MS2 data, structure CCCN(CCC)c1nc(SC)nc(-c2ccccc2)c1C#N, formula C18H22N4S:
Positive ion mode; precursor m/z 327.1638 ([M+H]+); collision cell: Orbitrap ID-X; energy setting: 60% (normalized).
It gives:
41.039 3 C3H5+
43.054 3 C3H7+
67.029 11
74.006 6
92.024 9
104.049 10
129.045 3
170.071 26
195.067 36
197.082 4
227.039 6
228.047 3
243.070 100 C12H11N4S+
268.090 2 C15H14N3S+
285.117 20 C15H17N4S+
